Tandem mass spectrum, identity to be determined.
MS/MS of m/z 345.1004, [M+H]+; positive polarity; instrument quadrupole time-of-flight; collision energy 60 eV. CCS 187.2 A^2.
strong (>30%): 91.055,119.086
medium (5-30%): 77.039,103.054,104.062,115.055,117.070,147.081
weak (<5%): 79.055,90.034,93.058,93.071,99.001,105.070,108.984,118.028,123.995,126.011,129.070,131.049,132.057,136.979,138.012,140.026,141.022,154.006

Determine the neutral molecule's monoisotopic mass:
344.0928
Which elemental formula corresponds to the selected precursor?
C18H18ClN2O3+
Assign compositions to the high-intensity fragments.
147.081 C10H11O+; 119.086 C9H11+; 117.070 C9H9+; 91.055 C7H7+; 77.039 C6H5+
Neutral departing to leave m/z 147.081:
C8H7ClN2O2
List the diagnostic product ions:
91.055 = benzyl/tropylium, 77.039 = phenyl
Formula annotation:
C18H17ClN2O3
How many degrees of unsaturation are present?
11
Can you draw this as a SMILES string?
c1(C)cc2c(cc1C)OCC2C(=O)Nc1cc(C(N)=O)ccc1Cl
Exam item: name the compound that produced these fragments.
N-(5-carbamoyl-2-chlorophenyl)-5,6-dimethyl-2,3-dihydro-1-benzofuran-3-carboxamide
